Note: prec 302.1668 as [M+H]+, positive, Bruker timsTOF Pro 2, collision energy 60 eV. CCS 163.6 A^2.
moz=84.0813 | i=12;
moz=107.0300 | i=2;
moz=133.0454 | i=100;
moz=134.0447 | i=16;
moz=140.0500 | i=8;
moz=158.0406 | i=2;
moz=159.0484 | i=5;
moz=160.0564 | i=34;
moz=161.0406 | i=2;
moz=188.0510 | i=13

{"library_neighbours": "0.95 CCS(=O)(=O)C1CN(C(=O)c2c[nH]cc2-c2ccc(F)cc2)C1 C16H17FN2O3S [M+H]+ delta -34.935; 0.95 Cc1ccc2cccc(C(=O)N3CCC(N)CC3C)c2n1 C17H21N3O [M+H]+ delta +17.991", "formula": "C17H20FN3O", "precursor_ion": "C17H21FN3O+", "groups": "amide; secondary amine; benzene ring; piperidine; aryl fluoride", "smiles": "CNC1CCN(C(=O)c2c[nH]cc2-c2ccc(F)cc2)CC1", "name": "1-[4-(4-fluorophenyl)-1H-pyrrole-3-carbonyl]-N-methylpiperidin-4-amine"}
